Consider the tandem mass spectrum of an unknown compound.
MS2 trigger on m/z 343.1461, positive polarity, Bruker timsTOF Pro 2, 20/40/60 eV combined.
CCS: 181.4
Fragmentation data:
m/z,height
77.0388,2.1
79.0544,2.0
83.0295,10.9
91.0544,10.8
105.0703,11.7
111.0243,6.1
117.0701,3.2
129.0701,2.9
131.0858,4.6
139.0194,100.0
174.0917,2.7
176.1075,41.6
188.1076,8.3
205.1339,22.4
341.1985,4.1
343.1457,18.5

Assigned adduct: [M+H]+. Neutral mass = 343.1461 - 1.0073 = 342.1388 Da.
Taking C19H19FN2O3 from the 65 candidates at 10 ppm (+2.5 ppm error, RDBE 11).
Peak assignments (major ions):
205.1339 C12H17N2O+, loss of C7H3FO2
188.1076 C12H14NO+, loss of C7H6FNO2
176.1075 C11H14NO+, loss of C8H6FNO2
139.0194 C7H4FO2+, loss of C12H16N2O
131.0858 C10H11+, loss of C9H9FN2O3
111.0243 C6H4FO+, loss of C13H16N2O2
105.0703 C8H9+, loss of C11H11FN2O3
91.0544 C7H7+, loss of C12H13FN2O3; benzyl/tropylium
83.0295 C5H4F+, loss of C14H16N2O3
Fragments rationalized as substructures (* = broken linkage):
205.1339 *NCC1CC(=O)N(C)C1c1ccccc1
188.1076 *CC1CC(=O)N(C)C1c1ccccc1
176.1075 *C1CC(=O)N(C)C1c1ccccc1
139.0194 *C(=O)c1ccc(O)cc1F
These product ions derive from CN1C(=O)CC(CNC(=O)c2ccc(O)cc2F)C1c1ccccc1, molecular formula C19H19FN2O3.
